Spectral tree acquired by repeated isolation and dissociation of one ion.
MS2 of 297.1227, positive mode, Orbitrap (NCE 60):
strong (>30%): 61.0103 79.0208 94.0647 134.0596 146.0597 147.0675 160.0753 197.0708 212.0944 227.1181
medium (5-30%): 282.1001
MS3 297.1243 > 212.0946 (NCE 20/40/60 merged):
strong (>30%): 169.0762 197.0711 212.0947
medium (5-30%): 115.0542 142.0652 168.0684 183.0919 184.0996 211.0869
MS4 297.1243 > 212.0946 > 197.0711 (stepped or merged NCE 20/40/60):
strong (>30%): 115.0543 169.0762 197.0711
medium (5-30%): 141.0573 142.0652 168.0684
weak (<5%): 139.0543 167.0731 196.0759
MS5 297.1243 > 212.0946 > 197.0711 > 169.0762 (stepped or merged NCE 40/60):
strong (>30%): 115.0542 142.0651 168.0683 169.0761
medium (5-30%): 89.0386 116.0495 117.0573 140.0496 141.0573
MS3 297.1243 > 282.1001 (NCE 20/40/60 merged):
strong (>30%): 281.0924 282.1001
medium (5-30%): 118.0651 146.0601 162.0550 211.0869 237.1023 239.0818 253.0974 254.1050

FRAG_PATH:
C17H17N2O3+ -(CH3)-> C16H14N2O3+
Adduct: [M+H]+
Formula: C17H16N2O3
Smiles: COc1ccc(-c2c(-c3ccc(O)cc3O)n[nH]c2C)cc1
